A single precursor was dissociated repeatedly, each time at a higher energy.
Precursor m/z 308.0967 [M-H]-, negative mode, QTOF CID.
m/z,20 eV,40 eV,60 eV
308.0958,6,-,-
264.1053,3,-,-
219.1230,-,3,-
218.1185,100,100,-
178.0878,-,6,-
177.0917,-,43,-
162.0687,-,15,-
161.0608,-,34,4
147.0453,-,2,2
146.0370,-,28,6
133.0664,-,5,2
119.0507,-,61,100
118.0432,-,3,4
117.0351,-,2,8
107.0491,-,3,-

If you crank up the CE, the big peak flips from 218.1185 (C13H16NO2-) to 119.0507 (C8H7O-).
Question: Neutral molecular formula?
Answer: C15H19NO4S
Question: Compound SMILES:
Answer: COc1ccc(CCC(=O)NC2(C(=O)O)CCSC2)cc1
